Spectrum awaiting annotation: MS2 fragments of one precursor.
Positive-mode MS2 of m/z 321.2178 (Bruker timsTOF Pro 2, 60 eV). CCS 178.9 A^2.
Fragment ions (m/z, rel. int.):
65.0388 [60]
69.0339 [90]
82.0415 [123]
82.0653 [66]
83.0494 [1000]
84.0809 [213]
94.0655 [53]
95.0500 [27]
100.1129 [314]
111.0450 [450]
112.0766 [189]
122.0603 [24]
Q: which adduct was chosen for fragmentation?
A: [M+H]+
Q: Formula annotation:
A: C18H28N2O3
Q: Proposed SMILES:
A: O=C(C1CCN(Cc2ccc(CO)o2)CC1)N1CCCCCC1
